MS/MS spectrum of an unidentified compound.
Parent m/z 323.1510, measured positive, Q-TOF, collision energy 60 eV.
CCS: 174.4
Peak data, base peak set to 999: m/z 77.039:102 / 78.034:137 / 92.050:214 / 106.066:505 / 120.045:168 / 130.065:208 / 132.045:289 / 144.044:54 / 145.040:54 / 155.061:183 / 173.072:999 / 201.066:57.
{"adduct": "[M+H]+", "neutral_mass": "322.1430", "precursor_ion": "C18H19N4O2+", "fragments": "173.072 C10H9N2O+, 155.061 C10H7N2+, 132.045 C8H6NO+, 106.066 C7H8N+, 92.050 C6H6N+", "diagnostic_ions": "77.039 = phenyl", "formula": "C18H18N4O2", "rdbe": "12", "groups": "amide, benzene ring, pyridine, pyrimidine", "smiles": "CC(NC(=O)CCc1nc2ccccc2c(=O)[nH]1)c1ccccn1", "name": "3-(4-oxo-3,4-dihydroquinazolin-2-yl)-N-[1-(pyridin-2-yl)ethyl]propanamide"}
